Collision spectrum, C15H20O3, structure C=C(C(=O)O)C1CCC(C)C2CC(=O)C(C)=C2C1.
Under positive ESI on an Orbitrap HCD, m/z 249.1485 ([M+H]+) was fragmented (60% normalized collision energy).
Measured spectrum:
- high: 107.085 [C8H11+] 105.070 [C8H9+] 93.070 [C7H9+] 91.054 [C7H7+] 81.070 [C6H9+] 79.054 [C6H7+]
- mid: 119.085 [C9H11+] 67.054 [C5H7+]
